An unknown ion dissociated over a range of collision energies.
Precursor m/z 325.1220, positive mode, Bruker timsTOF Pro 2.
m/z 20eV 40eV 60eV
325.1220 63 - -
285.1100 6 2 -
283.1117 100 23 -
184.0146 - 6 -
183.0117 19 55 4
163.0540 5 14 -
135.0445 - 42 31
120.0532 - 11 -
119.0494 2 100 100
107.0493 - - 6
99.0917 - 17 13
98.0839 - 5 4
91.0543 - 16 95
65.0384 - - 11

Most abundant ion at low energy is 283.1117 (C13H19N2O3S+); at high energy it is 119.0494 (C8H7O+).
What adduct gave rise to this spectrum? [M+H]+. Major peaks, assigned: 283.1117 C13H19N2O3S+, 183.0117 C8H7O3S+, 119.0494 C8H7O+, 99.0917 C5H11N2+, 91.0543 C7H7+, 65.0384 C5H5+. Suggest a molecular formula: C15H20N2O4S. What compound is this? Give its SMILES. c1(S(=O)(=O)N2CCCN(C(C)=O)CC2)ccc2c(c1)CCO2.
